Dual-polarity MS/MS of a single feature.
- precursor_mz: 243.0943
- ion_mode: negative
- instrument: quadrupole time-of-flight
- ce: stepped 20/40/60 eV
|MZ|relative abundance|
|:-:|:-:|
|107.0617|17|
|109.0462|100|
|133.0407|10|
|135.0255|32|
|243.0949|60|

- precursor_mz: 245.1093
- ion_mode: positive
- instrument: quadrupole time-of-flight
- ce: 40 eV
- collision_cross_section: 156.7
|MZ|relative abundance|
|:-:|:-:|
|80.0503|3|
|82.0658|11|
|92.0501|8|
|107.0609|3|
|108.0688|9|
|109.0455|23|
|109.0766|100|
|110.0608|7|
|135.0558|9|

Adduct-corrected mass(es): 244.1016 from 243.0943 as [M-H]-; 244.1020 from 245.1093 as [M+H]+.
What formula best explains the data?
C14H13FN2O
Exercise: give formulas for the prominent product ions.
from the [M+H]+ precursor, 135.0558 C7H7N2O+; 109.0766 C6H9N2+; 109.0455 C7H6F+
Known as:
2-(4-fluorophenyl)-N-(4-methylpyridin-3-yl)acetamide
Compound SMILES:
Cc1ccncc1NC(=O)Cc1ccc(F)cc1
